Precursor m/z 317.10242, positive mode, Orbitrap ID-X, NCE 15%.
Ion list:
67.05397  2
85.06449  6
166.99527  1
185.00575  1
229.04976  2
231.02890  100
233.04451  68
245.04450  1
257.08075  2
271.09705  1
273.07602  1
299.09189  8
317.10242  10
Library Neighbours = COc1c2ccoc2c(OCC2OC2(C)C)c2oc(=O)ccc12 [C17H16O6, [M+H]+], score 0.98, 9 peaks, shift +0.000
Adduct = [M+H]+
Formula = C17H16O6
Fragments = 299.09189 C17H15O5+; 233.04451 C12H9O5+; 231.02890 C12H7O5+; 85.06449 C5H9O+
Smiles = C=C(C)C(O)COc1c2ccoc2c(OC)c2oc(=O)ccc12
Name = Apaensin
Reported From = Angelica dahurica
